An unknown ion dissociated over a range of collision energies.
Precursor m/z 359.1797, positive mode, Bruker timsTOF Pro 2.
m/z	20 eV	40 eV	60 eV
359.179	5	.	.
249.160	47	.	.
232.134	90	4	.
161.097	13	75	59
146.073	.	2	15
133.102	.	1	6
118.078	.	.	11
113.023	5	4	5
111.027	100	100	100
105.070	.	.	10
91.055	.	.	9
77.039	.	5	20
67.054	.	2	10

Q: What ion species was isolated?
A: [M+H]+
Q: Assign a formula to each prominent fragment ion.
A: 249.160 C14H21N2O2+, 232.134 C14H18NO2+, 161.097 C11H13O+, 146.073 C10H10O+, 118.078 C9H10+, 111.027 C6H7S+, 77.039 C6H5+
Q: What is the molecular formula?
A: C20H26N2O2S
Q: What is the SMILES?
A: C(=O)(NCCC(=O)NC(C)c1cccs1)c1ccc(C(C)(C)C)cc1
